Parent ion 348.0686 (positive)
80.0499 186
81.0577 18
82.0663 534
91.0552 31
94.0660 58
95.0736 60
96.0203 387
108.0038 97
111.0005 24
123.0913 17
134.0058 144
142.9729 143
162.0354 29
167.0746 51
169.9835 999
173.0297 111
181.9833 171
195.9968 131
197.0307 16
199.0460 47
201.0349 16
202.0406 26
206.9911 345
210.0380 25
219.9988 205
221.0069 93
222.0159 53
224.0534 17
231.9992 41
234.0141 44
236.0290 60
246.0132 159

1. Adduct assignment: [M+H]+
2. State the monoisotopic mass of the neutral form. 347.0608
3. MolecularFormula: C15H14ClN5OS
4. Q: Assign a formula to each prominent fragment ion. 219.9988 C11H7ClNS+; 169.9835 C7H5ClNS+; 82.0663 C5H8N+
5. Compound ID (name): 5-chloro-2-[1-(1H-1,2,3-triazole-4-carbonyl)piperidin-4-yl]-1,3-benzothiazole
6. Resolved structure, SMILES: O=C(c1c[nH]nn1)N1CCC(c2nc3cc(Cl)ccc3s2)CC1
7. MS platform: Bruker timsTOF Pro 2
8. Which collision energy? 60 eV
9. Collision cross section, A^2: 174.1
